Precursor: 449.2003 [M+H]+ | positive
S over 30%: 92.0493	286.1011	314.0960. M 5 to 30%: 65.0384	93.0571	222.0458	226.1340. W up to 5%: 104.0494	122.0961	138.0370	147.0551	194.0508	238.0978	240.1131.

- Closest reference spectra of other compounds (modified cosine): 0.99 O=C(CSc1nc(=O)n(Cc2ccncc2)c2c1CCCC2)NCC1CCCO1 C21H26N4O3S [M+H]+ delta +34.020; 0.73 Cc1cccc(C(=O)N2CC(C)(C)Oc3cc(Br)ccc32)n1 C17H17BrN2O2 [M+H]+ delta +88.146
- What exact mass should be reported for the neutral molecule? 448.1933
- Candidate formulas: C25H28N4O2S (-0.6 ppm), C23H22F2N8 (-1.2 ppm), C26H29N2O3P (+3.2 ppm), C18H33N4O5PS (+4.7 ppm); 97 CHNOPSFCl formulas within 5 ppm
- Which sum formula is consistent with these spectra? C25H28N4O2S
- Does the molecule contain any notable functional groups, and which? amide; thioether; benzene ring; pyridine; pyrimidine
- Report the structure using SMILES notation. Cc1cc(C)c(NC(=O)CSc2nc(=O)n(Cc3ccncc3)c3c2CCCC3)c(C)c1
- Instrument: Orbitrap ID-X
- Collision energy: NCE 60
